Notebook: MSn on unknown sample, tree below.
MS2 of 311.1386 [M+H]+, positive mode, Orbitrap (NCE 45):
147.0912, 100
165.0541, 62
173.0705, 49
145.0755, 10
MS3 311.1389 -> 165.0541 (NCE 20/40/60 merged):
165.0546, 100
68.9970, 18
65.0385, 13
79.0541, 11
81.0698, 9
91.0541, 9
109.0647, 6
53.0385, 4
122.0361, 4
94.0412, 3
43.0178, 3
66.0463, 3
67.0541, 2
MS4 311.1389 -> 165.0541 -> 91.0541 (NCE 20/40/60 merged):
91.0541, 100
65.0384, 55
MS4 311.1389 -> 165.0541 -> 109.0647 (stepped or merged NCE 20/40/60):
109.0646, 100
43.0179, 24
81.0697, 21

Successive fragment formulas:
C18H19N2O3+ -(C9H10N2)-> C9H9O3+ -(C2H2O3)-> C7H7+
C18H19N2O3+ -(C9H10N2)-> C9H9O3+ -(C2O2)-> C7H9O+
1. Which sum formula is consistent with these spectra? C18H18N2O3
2. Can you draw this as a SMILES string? CCc1cc(C(=O)Cc2nc3ccccc3n2C)c(O)cc1O
